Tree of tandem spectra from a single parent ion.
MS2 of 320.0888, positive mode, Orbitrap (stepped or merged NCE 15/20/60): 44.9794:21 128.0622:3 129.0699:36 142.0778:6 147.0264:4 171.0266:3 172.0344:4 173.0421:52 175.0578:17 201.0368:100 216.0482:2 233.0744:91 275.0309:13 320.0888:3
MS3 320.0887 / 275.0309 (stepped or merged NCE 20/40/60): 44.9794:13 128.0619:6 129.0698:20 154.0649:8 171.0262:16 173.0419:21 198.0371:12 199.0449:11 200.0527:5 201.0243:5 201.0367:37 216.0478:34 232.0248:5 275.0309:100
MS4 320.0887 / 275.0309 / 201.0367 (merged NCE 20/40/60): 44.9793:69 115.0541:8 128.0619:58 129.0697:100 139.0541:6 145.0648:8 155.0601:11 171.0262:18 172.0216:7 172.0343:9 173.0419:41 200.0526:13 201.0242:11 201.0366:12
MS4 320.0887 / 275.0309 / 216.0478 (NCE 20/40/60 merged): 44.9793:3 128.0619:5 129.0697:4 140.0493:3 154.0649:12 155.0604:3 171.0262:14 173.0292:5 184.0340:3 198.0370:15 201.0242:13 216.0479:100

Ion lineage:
C15H18N3OS2+, minus C2H7N gives C13H11N2OS2+, minus CH2N2S gives C12H9OS+
C15H18N3OS2+, minus C2H7N gives C13H11N2OS2+, minus CHNS gives C12H10NOS+
{"adduct": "[M+H]+", "formula": "C15H17N3OS2", "smiles": "CCNC(=S)NNC(=O)c1csc(C)c1-c1ccccc1"}
